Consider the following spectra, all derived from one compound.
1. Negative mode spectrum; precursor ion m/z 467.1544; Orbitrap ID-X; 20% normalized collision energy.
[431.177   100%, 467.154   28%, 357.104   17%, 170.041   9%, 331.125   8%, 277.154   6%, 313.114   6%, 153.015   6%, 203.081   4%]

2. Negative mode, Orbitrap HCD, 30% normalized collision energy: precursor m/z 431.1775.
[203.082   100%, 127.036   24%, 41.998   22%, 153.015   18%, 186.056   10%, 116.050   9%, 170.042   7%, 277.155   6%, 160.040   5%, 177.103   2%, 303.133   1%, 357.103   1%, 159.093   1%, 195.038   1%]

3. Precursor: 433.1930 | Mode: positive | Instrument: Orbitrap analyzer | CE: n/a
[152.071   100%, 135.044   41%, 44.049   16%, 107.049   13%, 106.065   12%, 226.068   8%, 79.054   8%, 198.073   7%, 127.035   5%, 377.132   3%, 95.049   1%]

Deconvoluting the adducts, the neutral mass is 432.1850 from 467.1544 as [M+Cl]-, 432.1848 from 431.1775 as [M-H]-, 432.1857 from 433.1930 as [M+H]+.
Formula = C23H26F2N2O4
Fragments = from the [M+Cl]- precursor, 431.177 C23H25F2N2O4-; 203.081 C11H11N2O2-; 153.015 C8H3F2O-
Class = Organic acids and derivatives > Carboxylic acids and derivatives > Amino acids, peptides, and analogues
Smiles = CC(NC(=O)Cc1cc(F)cc(F)c1)C(=O)NC(C(=O)OC(C)(C)C)c1ccccc1
Name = dapt
